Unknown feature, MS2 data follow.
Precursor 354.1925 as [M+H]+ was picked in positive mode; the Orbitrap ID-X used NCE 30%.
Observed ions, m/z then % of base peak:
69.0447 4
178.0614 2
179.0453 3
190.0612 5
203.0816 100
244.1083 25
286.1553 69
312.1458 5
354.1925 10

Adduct [M+H]+ -> M = 354.1925 - 1.0073 = 353.1852 Da
There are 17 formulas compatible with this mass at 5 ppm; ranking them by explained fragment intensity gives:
C19H23N5O2 +0.1 ppm, 99%
C11H25ClFN9O -0.7 ppm, 99%
C10H25FN9O2P -0.2 ppm, 96%
Coverage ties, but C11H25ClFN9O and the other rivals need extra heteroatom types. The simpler C19H23N5O2 is right (+0.1 ppm; RDBE 11).
Given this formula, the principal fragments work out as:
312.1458 C16H18N5O2+, loss of propene (C3H6)
286.1553 C16H20N3O2+, loss of C3H4N2
244.1083 C13H14N3O2+, loss of C6H10N2
203.0816 C11H11N2O2+, loss of C8H13N3
190.0612 C9H8N3O2+, loss of C10H16N2
69.0447 C3H5N2+, loss of C16H19N3O2
Result: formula C19H23N5O2, SMILES Cc1cc(C(=O)N2CCCC(n3ccnc3)C2)c2c(C(C)C)noc2n1
